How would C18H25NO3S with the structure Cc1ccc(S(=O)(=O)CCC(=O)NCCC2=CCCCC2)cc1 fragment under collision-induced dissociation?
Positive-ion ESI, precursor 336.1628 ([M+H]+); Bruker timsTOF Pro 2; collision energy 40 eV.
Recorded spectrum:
139.0218 100 C7H7OS+
109.1015 12 C8H13+
67.0542 9 C5H7+
111.0268 4 C6H7S+
211.0434 3 C10H11O3S+
Ion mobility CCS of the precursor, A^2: 180.8
